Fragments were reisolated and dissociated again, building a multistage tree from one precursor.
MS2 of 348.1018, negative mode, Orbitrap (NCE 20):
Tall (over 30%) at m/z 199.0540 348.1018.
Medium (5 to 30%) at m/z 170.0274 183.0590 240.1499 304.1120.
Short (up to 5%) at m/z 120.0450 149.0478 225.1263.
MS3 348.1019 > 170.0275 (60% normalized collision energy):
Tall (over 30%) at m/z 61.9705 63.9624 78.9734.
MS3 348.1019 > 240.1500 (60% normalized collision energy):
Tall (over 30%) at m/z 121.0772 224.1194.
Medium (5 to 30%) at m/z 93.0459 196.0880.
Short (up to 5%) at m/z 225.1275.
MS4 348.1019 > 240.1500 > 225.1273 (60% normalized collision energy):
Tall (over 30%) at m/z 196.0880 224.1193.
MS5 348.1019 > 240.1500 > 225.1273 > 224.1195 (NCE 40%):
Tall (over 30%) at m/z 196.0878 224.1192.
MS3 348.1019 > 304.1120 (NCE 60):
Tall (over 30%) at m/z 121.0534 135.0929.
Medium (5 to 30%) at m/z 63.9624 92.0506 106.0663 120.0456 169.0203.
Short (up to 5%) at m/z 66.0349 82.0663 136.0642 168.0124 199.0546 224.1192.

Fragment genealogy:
C16H18N3O4S- -(C9H10N2O2)-> C7H8NO2S-
C16H18N3O4S- -(CO2)-> C15H18N3O2S-
Which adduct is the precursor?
[M-H]-
Molecular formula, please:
C16H19N3O4S
Output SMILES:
CN(c1ccc(C(=O)O)cc1)S(=O)(=O)c1c2c(nn1C)CCCC2
